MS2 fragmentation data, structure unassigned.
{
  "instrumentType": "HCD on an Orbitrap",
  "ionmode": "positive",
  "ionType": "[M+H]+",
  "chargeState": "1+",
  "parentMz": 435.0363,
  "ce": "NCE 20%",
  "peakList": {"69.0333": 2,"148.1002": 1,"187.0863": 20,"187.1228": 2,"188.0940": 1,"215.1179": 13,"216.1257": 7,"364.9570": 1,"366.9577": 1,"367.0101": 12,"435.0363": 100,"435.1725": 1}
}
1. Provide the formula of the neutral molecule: C19H19BrN2O3S
2. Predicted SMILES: O=S(=O)(Nc1ccc2c(c1)N(C(=O)C1CC1)CCC2)c1ccc(Br)cc1
